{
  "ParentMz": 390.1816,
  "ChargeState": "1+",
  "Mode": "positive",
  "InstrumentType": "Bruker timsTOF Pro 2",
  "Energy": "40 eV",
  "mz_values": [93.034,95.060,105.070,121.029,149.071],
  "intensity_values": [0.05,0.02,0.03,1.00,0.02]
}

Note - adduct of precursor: [M+H]+
Determine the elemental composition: C23H23N3O3
What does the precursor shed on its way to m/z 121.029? C16H19N3O
Which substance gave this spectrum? 3-{[4-(1-phenylethoxy)phenyl]formamido}-N-(pyridin-3-yl)propanamide
Suggested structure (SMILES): c1ccc(NC(=O)CCNC(=O)c2ccc(OC(C)c3ccccc3)cc2)cn1
